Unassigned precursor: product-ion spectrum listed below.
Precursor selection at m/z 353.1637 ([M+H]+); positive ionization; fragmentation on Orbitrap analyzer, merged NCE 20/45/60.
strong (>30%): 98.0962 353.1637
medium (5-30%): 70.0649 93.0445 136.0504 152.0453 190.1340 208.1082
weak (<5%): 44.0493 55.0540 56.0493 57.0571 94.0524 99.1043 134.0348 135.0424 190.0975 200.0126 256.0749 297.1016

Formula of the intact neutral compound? C16H24N4O3S
Known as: 6-(AZEPANE-1-SULFONYL)-2-BUTYL-2H,3H-[1,2,4]TRIAZOLO[4,3-A]PYRIDIN-3-ONE
What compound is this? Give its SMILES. CCCCn1nc2ccc(S(=O)(=O)N3CCCCCC3)cn2c1=O
